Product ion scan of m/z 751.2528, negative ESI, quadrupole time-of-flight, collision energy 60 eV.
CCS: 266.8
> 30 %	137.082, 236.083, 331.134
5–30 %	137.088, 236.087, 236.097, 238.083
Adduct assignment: [2M-H]-. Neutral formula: C18H21ClN4O3. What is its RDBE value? 10. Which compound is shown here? 7-[4-(4-chlorophenyl)-3-methylbutanoyl]-3-methyl-5H,6H,7H,8H-[1,2,4]triazolo[4,3-a]pyrazine-6-carboxylic acid. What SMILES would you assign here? Cc1nnc2n1CC(C(=O)O)N(C(=O)CC(C)Cc1ccc(Cl)cc1)C2.
